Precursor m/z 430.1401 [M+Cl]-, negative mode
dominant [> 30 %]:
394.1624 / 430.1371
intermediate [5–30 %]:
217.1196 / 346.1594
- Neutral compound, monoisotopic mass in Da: 395.1706
- Formula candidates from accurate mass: C19H21N7O3 (+0.3 ppm), C15H26FN3O8 (+0.8 ppm), C18H34ClNO2S2 (-3.2 ppm); 45 CHNOPSFCl formulas within 5 ppm
- Formula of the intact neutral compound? C19H21N7O3
- Top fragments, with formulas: 394.1624 C19H20N7O3-
- Structure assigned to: N-(2,3-DIHYDRO-1,4-BENZODIOXIN-6-YL)-4-{3-METHYL-[1,2,4]TRIAZOLO[4,3-B]PYRIDAZIN-7-YL}PIPERAZINE-1-CARBOXAMIDE
- Annotated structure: Cc1nnc2cc(N3CCN(C(=O)Nc4ccc5c(c4)OCCO5)CC3)cnn12
- Which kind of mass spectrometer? Orbitrap ID-X
- Which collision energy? NCE 15
